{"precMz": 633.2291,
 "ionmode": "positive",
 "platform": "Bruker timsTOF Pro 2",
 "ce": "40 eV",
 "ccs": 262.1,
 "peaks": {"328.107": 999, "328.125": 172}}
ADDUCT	[2M+Na]+
FORMULA	C15H19N3O2S
